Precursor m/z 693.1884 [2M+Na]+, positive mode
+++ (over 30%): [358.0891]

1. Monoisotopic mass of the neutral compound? 335.0991
2. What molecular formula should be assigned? C17H18FNO3S
3. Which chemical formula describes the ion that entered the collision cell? C34H36F2N2NaO6S2+
4. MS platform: Bruker timsTOF Pro 2
5. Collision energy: 20 eV
6. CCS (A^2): 254.1
